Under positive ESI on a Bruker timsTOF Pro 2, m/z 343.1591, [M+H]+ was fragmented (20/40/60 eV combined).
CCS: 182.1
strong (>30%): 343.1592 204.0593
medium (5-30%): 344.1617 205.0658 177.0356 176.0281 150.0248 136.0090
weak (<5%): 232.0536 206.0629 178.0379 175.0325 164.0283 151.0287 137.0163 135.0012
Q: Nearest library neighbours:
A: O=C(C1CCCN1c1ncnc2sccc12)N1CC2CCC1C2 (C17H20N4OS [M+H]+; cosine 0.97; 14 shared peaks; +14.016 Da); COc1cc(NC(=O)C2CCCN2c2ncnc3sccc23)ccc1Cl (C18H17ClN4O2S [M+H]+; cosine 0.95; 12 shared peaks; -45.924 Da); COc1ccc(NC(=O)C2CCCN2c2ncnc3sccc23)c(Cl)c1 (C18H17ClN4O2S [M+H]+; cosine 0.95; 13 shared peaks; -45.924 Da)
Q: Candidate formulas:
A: C14H25ClF2N2O3 (-1.0 ppm), C18H22N4OS (+1.1 ppm), C12H22ClF3N6 (-8.3 ppm), C18H27FOS2 (+9.0 ppm); 54 CHNOPSFCl formulas within 10 ppm
Q: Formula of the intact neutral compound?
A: C18H22N4OS
Q: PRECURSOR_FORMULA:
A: C18H23N4OS+
Q: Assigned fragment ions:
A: 204.0593 C10H10N3S+, 176.0281 C8H6N3S+, 136.0090 C6H4N2S+
Q: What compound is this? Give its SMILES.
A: O=C(C1CCCN1c1ncnc2sccc12)N1CC2CCCC2C1
